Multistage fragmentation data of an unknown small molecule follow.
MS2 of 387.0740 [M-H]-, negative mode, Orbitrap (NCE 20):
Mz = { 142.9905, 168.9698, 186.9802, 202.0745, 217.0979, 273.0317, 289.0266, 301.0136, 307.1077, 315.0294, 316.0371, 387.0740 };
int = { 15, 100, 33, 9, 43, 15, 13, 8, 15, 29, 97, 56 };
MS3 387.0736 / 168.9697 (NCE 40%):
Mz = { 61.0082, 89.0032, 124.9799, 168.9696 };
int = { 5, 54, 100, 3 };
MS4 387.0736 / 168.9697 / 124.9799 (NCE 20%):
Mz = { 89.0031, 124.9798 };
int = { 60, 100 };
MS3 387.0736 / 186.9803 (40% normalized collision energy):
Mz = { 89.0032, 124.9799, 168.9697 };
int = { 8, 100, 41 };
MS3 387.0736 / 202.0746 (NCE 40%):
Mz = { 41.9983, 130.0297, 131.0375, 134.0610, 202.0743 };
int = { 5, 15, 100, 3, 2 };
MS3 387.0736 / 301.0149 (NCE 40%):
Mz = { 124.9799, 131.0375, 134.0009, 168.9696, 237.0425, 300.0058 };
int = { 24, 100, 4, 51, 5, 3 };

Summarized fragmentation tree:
C19H16ClN2O5-, minus C8H6ClO3 gives C11H10N2O2-
FORMULA: C19H17ClN2O5
SMILES: c1(-c2ccc(OC)cc2)c(C(=O)NCC)noc1-c1cc(Cl)c(O)cc1O
